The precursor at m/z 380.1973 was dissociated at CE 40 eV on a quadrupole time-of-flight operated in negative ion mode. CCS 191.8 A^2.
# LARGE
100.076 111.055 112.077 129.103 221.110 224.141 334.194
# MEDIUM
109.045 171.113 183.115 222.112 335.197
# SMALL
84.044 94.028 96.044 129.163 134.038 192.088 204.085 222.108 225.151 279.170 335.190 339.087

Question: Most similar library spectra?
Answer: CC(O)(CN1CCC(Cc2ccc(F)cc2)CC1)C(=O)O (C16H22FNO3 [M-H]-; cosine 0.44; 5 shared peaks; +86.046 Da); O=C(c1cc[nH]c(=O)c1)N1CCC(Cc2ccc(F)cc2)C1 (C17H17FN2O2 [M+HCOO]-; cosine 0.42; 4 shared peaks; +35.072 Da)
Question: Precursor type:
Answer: [M+HCOO]-
Question: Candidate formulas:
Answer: C11H23F2N9O (-0.8 ppm), C15H30ClN3O3 (+4.6 ppm), C18H26FN3O2 (-5.4 ppm), C11H26FN9S (-7.4 ppm), C20H30ClNO (-7.4 ppm); 16 CHNOPSFCl formulas within 10 ppm
Question: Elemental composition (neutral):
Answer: C18H26FN3O2
Question: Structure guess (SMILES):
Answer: CC(C)NC(=O)CCNC(=O)C1CCCN1Cc1ccc(F)cc1
